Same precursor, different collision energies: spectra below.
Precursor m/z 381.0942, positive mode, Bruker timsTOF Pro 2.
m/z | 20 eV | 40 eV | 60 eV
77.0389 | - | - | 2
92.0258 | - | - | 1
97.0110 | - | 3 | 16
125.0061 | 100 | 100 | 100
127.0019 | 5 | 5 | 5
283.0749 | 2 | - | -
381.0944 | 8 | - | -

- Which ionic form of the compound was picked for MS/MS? [M+H]+
- What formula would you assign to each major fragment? 125.0061 C6H5OS+, 97.0110 C5H5S+
- what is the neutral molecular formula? C17H20N2O4S2
- Translate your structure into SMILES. COc1ccc(S(=O)(=O)N2CCN(C(=O)c3sccc3C)CC2)cc1
